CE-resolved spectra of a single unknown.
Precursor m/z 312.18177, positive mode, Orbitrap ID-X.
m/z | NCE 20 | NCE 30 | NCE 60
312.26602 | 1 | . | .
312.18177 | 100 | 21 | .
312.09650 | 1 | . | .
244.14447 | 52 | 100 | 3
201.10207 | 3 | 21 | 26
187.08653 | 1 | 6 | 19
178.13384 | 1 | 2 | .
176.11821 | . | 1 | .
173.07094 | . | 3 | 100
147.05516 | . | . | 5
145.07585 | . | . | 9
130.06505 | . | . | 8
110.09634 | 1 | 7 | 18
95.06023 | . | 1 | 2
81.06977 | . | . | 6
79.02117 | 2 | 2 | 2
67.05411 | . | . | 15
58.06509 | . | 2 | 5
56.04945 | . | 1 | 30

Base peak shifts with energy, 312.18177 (C17H22N5O+) first, then 173.07094 (C10H9N2O+) at the top of the ramp.
What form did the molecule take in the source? [M+H]+
State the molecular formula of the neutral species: C17H21N5O
Predicted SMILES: O=c1[nH]c2ccccc2n1C1CCN(CCn2cccn2)CC1
